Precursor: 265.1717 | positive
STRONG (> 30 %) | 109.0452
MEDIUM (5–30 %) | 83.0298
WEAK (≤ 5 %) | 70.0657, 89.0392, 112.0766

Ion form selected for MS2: [M+H]+. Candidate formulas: C12H22F2N2O2 (-1.9 ppm), C15H21FN2O (+2.4 ppm), C13H26FO2P (-3.9 ppm), C18H20N2 (+6.7 ppm), C8H18F2N8 (+8.2 ppm); 9 CHNOPSFCl formulas within 10 ppm. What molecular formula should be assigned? C15H21FN2O. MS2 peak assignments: 109.0452 C7H6F+. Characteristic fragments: 109.0452 = fluorobenzyl. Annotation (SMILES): CCC(NC1CCC(=O)N(C)C1)c1ccccc1F. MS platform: Bruker timsTOF Pro 2. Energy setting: 60 eV. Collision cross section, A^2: 161.9.
